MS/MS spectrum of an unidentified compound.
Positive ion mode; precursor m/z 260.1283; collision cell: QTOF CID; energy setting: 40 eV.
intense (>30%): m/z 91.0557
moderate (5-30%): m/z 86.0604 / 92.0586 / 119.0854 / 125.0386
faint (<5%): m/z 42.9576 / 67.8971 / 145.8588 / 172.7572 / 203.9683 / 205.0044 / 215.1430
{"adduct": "[M+H-H2O]+", "formula": "C15H19NO4", "smiles": "c1cccc(CC(C)C(=O)N2CCOCC2C(=O)O)c1"}
